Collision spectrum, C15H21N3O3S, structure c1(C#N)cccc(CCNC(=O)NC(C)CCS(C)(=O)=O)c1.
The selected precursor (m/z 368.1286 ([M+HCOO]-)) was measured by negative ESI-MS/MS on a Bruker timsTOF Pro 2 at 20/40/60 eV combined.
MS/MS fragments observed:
63.964	3	O2S-
78.987	42	CH3O2S-
193.065	100	C6H13N2O3S-
322.123	17	C15H20N3O3S-
368.129	11
Ion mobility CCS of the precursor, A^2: 185.7
